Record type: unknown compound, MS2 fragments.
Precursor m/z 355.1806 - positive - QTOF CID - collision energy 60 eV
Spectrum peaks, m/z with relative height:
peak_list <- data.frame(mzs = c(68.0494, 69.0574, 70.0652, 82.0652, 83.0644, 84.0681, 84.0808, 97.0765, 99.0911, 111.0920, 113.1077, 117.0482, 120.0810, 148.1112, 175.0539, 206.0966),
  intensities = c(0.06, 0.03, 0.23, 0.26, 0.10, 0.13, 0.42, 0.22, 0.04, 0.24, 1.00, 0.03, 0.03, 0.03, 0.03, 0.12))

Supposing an [M+H]+ ion, M works out to 355.1806 - 1.0073 = 354.1733 Da.
How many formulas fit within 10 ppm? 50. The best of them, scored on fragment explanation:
C16H23F5N2O +0.8 ppm, 96%
C14H20F2N8O +1.4 ppm, 96%
C11H21F3N8O2 -1.8 ppm, 96%
C16H26N4O3S +2.2 ppm, 96%
C21H23FN2O2 -2.9 ppm, 96%
Fragments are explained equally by C16H26N4O3S and C16H23F5N2O; identified formula C16H26N4O3S (+2.2 ppm, RDBE 6).
Given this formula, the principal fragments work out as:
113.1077 C6H13N2+, loss of C10H14N2O3S
111.0920 C6H11N2+, loss of C10H16N2O3S
84.0808 C5H10N+, loss of C11H17N3O3S
82.0652 C5H8N+, loss of C11H19N3O3S
70.0652 C4H8N+, loss of C12H19N3O3S
Substructure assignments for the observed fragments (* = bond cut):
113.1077 *C(C)N1CCN(*)CC1
111.0920 *C(C)N1CCN(*)CC1
Formula C16H26N4O3S - structure CCc1ccc(NC(=O)C(C)N2CCN(S(=O)(=O)NC)CC2)cc1.
